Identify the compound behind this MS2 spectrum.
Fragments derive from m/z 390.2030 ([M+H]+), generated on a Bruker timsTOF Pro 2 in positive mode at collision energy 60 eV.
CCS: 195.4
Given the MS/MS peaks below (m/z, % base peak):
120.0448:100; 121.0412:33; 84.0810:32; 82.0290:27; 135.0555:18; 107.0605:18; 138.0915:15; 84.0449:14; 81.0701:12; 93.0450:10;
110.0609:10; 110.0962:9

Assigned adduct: [M+H]+. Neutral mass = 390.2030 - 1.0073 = 389.1957 Da.
Mass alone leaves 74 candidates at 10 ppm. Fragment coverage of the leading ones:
C13H27N9O3S -0.1 ppm, 100%
C20H27N3O5 +1.7 ppm, 100%
C21H23N7O -1.8 ppm, 100%
Explained-intensity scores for C20H27N3O5 and C21H23N7O are indistinguishable; the molecular formula is C20H27N3O5 (+1.7 ppm, RDBE 9).
Fragments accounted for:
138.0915 C8H12NO+, loss of C12H16N2O4
135.0555 C7H7N2O+, loss of C13H21NO4
121.0412 C6H5N2O+, loss of C14H23NO4
120.0448 C7H6NO+, loss of C13H22N2O4
107.0605 C6H7N2+, loss of C14H21NO5
84.0810 C5H10N+, loss of C15H18N2O5; tetrahydropyridinium (piperidine type)
84.0449 C4H6NO+, loss of C16H22N2O4
82.0290 C4H4NO+, loss of C16H24N2O4
81.0701 C6H9+, loss of C14H19N3O5
So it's O=C(CCc1nc(-c2ccco2)no1)N1CCC(OCC2CCCCO2)CC1, which fits C20H27N3O5.
